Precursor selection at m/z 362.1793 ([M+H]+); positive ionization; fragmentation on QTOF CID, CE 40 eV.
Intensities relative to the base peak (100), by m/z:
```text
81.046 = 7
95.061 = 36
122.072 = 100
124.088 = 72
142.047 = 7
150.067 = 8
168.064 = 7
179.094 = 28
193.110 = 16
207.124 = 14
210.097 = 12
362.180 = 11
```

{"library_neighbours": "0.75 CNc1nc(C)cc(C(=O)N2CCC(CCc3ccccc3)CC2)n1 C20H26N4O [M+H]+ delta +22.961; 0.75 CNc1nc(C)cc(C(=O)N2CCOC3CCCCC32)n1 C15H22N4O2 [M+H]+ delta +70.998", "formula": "C18H21F2N5O", "precursor_ion": "C18H22F2N5O+", "fragments": "193.110 C9H13N4O+; 179.094 C8H11N4O+; 122.072 C6H8N3+", "smiles": "CNc1nc(C)cc(C(=O)N2CCCN(c3ccc(F)c(F)c3)CC2)n1", "name": "4-[4-(3,4-difluorophenyl)-1,4-diazepane-1-carbonyl]-N,6-dimethylpyrimidin-2-amine"}
